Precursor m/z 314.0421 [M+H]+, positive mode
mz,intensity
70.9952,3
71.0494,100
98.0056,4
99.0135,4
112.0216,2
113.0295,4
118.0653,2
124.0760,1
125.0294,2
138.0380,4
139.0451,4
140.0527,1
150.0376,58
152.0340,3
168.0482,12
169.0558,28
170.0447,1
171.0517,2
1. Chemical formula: C14H13ClFNO2S
2. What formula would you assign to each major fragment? 169.0558 C8H11NOS+; 168.0482 C8H10NOS+; 150.0376 C8H8NS+; 113.0295 C5H7NS+; 71.0494 C4H7O+
3. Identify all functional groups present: benzene ring, thiazole, aryl fluoride, aryl chloride
4. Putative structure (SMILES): Fc1ccc(Cl)c(OCc2csc(C3CCCO3)n2)c1
5. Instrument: Bruker timsTOF Pro 2
6. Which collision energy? 40 eV
7. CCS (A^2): 164.6
